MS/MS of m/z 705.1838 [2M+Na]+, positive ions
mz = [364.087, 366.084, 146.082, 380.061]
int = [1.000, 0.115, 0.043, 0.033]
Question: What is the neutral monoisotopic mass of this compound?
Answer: 341.0965
Question: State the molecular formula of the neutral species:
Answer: C15H20ClN3O2S
Question: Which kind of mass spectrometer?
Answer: Bruker timsTOF Pro 2
Question: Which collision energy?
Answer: 20/40/60 eV combined
Question: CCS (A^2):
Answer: 251.7
